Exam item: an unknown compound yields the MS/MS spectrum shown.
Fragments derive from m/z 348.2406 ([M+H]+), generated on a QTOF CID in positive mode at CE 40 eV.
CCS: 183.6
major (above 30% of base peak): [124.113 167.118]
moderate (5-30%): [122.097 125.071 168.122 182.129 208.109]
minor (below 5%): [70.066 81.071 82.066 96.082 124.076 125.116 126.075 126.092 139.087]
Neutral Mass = 347.2321
Fragments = 208.109 C10H14N3O2+; 182.129 C9H16N3O+; 167.118 C9H15N2O+; 125.071 C6H9N2O+; 124.113 C8H14N+; 122.097 C8H12N+; 96.082 C6H10N+; 82.066 C5H8N+
Formula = C18H29N5O2
Groups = tertiary amine, urea, piperidine
Smiles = C=CCN1CCC(NC(=O)N2CCCC(Cc3nc(C)no3)C2)CC1
Name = 3-[(3-methyl-1,2,4-oxadiazol-5-yl)methyl]-N-[1-(prop-2-en-1-yl)piperidin-4-yl]piperidine-1-carboxamide
